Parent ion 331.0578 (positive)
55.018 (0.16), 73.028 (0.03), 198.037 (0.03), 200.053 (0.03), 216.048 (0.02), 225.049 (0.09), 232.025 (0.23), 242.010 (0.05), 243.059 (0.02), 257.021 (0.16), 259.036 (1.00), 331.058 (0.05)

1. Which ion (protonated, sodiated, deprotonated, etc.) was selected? [M+H]+
2. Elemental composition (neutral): C16H14N2O2S2
3. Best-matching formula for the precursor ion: C16H15N2O2S2+
4. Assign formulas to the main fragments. 259.036 C13H11N2S2+; 257.021 C13H9N2S2+; 55.018 C3H3O+
5. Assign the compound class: Organoheterocyclic compounds > Thienopyrimidines
6. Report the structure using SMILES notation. Cc1ccc(-c2csc3ncnc(SCCC(=O)O)c23)cc1
7. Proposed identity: TTP 22
8. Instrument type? Orbitrap ID-X
9. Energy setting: NCE 45
